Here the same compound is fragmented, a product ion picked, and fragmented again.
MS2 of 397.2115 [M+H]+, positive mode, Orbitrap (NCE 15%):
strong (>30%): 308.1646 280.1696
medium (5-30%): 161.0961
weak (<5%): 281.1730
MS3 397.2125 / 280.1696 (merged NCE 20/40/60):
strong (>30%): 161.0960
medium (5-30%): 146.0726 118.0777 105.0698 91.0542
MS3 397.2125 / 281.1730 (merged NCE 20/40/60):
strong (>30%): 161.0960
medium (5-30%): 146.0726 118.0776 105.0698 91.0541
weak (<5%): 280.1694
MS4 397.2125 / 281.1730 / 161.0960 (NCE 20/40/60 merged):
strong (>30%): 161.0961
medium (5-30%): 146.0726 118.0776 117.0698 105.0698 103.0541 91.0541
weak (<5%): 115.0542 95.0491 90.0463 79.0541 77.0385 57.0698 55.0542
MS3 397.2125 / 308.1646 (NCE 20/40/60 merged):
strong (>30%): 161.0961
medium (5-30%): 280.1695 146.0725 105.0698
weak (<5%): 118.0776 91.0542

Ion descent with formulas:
C23H29N2O4+, minus C4H7NO3 gives C19H22NO+
C23H29N2O4+, minus C3H7NO2 gives C20H22NO2+
Question: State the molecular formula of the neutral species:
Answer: C23H28N2O4
Question: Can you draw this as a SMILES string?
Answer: COC(=O)CNC(=O)C(Cc1ccccc1)NC(=O)c1ccc(C(C)(C)C)cc1
